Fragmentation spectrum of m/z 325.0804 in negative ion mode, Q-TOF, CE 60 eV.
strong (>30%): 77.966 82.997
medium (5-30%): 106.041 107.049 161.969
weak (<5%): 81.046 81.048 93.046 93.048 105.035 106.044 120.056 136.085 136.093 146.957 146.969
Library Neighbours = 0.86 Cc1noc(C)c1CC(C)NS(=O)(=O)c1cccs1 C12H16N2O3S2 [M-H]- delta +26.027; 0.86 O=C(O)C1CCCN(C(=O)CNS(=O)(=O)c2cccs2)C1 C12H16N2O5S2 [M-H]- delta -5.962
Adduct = [M-H]-
Formula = C13H18N4O2S2
Fragments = 161.969 C4H4NO2S2-; 82.997 C4H3S-; 77.966 NO2S-
Name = 1-ethyl-2-(1H-imidazol-2-yl)-4-(thiophene-2-sulfonyl)piperazine
Smiles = CCN1CCN(S(=O)(=O)c2cccs2)CC1c1ncc[nH]1
